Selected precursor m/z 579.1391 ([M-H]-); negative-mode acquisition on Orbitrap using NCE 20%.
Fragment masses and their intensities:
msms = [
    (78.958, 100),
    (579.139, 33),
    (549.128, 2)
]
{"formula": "C23H26FN6O9P", "fragments": "78.958 O3P-", "diagnostic_ions": "78.958 = metaphosphate", "name": "Fostamatinib", "smiles": "COc1cc(Nc2ncc(F)c(Nc3ccc4c(n3)N(COP(=O)(O)O)C(=O)C(C)(C)O4)n2)cc(OC)c1OC"}
